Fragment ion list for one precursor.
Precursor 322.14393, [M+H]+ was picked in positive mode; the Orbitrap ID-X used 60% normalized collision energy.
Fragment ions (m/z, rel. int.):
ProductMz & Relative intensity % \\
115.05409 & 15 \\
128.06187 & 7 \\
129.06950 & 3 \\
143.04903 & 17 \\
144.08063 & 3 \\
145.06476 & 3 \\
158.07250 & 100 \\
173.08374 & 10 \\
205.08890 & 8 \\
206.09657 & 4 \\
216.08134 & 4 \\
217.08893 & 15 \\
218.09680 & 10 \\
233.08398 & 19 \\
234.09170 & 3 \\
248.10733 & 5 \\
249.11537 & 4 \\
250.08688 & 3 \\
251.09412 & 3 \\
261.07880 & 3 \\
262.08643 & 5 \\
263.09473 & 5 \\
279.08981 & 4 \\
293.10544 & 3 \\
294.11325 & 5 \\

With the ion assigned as [M+H]+, the free molecule has mass 322.14393 - 1.0073 = 321.1367.
Of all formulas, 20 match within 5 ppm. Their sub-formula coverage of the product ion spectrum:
C20H19NO3 +0.5 ppm, 100%
C13H19N7OS -1.6 ppm, 73%
C10H17F2N7O3 +1.7 ppm, 91%
C15H20ClN5O +3.2 ppm, 84%
C14H20N5O2P +3.7 ppm, 98%
Discriminating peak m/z 279.08981: C20H19NO3 explains as C17H13NO3+; C14H20N5O2P has no candidate.
Assigned: C20H19NO3; ppm error +0.5; rings + double bonds 12.
Here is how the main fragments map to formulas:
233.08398 C16H11NO+, loss of C4H9O2
218.09680 C16H12N+, loss of C4H8O3
217.08893 C16H11N+, loss of C4H9O3
205.08890 C15H11N+, loss of C5H9O3
173.08374 C11H11NO+, loss of C9H9O2
158.07250 C11H10O+, loss of C9H10NO2
143.04903 C10H7O+, loss of C10H13NO2
128.06187 C10H8+, loss of C10H12NO3
115.05409 C9H7+, loss of C11H13NO3
Substructure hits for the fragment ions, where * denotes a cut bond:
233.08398 *Oc1cc(Nc2cccc(*)c2)c2ccccc2c1
218.09680 *c1cccc(Nc2cc(*)cc3ccccc23)c1
217.08893 *c1cccc(Nc2cc(*)cc3ccccc23)c1
173.08374 *Nc1cc(OC)cc2ccccc12
Spectrum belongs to CDC25B-IN-1 (C20H19NO3); structure given as CCOC(=O)c1cccc(Nc2cc(OC)cc3ccccc23)c1.
